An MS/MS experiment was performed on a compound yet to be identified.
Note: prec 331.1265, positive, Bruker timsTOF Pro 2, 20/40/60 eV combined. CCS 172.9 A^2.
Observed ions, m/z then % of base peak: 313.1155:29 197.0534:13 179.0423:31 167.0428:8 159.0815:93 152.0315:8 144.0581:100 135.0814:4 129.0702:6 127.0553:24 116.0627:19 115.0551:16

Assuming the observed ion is [M+H]+, M is 331.1265 - 1.0073 = 330.1192 Da.
66 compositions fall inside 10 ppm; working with C18H16F2N2O2 (+3.8 ppm; RDBE 11).
Candidate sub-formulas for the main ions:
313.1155 C18H15F2N2O+, loss of water (H2O)
197.0534 C9H7F2N2O+, loss of C9H10O
179.0423 C9H5F2N2+, loss of C9H12O2
167.0428 C8H5F2N2+, loss of C10H12O2
152.0315 C8H4F2N+, loss of C10H13NO2
129.0702 C10H9+, loss of C8H8F2N2O2
Hence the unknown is COc1cccc(C2CC(O)CN2c2c(F)cc(C#N)cc2F)c1, corresponding to C18H16F2N2O2.
